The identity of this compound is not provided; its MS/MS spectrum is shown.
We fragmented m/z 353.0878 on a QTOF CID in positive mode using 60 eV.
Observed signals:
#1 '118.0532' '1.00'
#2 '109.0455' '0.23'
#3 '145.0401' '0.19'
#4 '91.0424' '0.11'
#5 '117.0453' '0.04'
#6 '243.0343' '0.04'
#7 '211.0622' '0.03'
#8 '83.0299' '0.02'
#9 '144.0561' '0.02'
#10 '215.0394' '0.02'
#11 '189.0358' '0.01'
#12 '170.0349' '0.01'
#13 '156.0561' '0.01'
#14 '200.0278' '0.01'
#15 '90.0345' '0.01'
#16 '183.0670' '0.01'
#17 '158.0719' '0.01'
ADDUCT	[M+H]+
FORMULA	C18H13FN4OS
NAME	N-{3-[(2-fluorophenyl)methyl]-2,3-dihydro-1,3-thiazol-2-ylidene}-1H-pyrrolo[2,3-b]pyridine-3-carboxamide
SMILES	O=C(N=c1sccn1Cc1ccccc1F)c1c[nH]c2ncccc12
